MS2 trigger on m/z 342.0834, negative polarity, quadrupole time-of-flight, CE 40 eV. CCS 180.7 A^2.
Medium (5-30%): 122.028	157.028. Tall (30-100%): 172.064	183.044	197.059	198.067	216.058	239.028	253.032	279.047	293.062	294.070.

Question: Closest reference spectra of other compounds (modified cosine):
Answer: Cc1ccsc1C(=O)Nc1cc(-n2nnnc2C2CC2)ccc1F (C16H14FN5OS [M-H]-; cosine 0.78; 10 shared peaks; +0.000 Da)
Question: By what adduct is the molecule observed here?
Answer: [M-H]-
Question: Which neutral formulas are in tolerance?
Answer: C16H14FN5OS (+1.1 ppm), C9H18ClF4N3O4 (-4.4 ppm), C11H14F5N5S (+4.9 ppm); 80 CHNOPSFCl formulas within 10 ppm
Question: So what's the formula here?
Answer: C16H14FN5OS
Question: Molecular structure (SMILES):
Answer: Cc1ccc(C(=O)Nc2cc(-n3nnnc3C3CC3)ccc2F)s1
Question: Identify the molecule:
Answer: N-[5-(5-cyclopropyl-1H-1,2,3,4-tetrazol-1-yl)-2-fluorophenyl]-5-methylthiophene-2-carboxamide
